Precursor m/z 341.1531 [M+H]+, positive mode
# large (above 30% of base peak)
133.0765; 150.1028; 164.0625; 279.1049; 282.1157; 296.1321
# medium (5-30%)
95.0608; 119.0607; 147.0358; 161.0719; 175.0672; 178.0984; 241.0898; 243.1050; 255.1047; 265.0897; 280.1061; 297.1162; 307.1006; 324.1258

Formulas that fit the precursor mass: C13H25FN2O5S (-2.9 ppm), C17H17FN6O (+3.0 ppm), C10H25N6O3PS (+3.5 ppm), C13H28N2O4S2 (-9.5 ppm), C11H22ClFN6O3 (+9.5 ppm); 57 CHNOPSFCl formulas within 10 ppm
Chemical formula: C17H17FN6O
Mass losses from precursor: CH3NO (formamide (or NH3 + CO)) to 296.1321
Proposed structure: Cn1nccc1C1NC(=O)CCC1Nc1ncnc2ccc(F)cc12
Which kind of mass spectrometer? Bruker timsTOF Pro 2
Collision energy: 40 eV
Collision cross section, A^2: 178.6
